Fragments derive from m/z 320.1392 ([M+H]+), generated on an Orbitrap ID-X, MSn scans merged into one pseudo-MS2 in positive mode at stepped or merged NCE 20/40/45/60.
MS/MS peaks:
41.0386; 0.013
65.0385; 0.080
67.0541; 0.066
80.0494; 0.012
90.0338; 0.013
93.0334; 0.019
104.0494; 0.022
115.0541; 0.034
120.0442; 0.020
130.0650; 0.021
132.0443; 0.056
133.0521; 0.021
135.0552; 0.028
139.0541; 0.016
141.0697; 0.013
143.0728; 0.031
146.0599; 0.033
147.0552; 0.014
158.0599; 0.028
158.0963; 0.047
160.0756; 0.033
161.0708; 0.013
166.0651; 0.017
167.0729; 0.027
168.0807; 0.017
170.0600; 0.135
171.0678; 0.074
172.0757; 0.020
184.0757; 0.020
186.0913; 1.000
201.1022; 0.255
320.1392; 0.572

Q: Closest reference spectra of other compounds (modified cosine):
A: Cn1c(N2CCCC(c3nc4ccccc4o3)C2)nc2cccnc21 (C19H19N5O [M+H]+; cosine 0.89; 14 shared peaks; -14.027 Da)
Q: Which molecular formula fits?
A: C19H17N3O2
Q: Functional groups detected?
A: benzene ring, piperidine
Q: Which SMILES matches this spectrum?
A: c1ccc2oc(C3CCCN(c4nc5ccccc5o4)C3)nc2c1
